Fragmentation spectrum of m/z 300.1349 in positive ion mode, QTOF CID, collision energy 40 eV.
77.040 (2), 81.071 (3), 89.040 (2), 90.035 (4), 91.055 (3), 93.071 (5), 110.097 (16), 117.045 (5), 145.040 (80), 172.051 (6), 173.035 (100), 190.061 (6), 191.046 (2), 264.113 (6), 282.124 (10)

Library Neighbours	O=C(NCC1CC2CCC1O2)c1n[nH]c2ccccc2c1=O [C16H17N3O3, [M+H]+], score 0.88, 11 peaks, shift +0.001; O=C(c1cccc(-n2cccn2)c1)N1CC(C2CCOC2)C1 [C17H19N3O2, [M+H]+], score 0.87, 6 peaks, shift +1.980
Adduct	[M+H]+
Neutral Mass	299.1270
Formula	C16H17N3O3
Fragments	282.124 C16H16N3O2+, 264.113 C16H14N3O+, 190.061 C9H8N3O2+, 173.035 C9H5N2O2+, 172.051 C9H6N3O+, 145.040 C8H5N2O+, 110.097 C7H12N+, 93.071 C7H9+
Rdbe	10
Groups	amide; alcohol; benzene ring
Smiles	O=C(NC1CC2CC(O)C1C2)c1n[nH]c2ccccc2c1=O
